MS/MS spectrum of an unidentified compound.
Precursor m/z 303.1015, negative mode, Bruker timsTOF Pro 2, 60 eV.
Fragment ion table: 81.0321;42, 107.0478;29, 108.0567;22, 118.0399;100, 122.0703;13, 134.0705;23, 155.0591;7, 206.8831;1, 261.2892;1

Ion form [M-H]-; neutral M computed as 303.1015 + 1.0073 = 304.1088.
Of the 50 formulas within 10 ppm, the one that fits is C15H17ClN4O (-1.0 ppm, RDBE 9).
Major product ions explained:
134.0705 C7H8N3-, loss of C8H8ClNO
122.0703 C6H8N3-, loss of C9H8ClNO
118.0399 C6H4N3-, loss of C9H12ClNO
108.0567 C5H6N3-, loss of C10H10ClNO
81.0321 C5H5O-, loss of C10H11ClN4
Suggested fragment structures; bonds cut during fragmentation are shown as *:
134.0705 *CCCCC(*)c1nc[nH]n1
122.0703 *CCCC(*)c1nc[nH]n1
108.0567 *CCC(*)c1nc[nH]n1
Best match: Cc1ccc(C(=O)N2CCCCC2c2nc[nH]n2)cc1Cl [C15H17ClN4O]
